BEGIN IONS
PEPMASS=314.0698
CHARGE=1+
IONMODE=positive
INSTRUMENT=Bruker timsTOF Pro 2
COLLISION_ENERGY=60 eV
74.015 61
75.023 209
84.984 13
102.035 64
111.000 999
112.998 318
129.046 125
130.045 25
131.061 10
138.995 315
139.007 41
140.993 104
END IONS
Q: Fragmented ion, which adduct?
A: [M+H]+
Q: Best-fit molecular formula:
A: C16H12ClN3O2
Q: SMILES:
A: Nc1nc(COC(=O)c2ccccc2Cl)nc2ccccc12
Q: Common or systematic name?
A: (4-aminoquinazolin-2-yl)methyl 2-chlorobenzoate
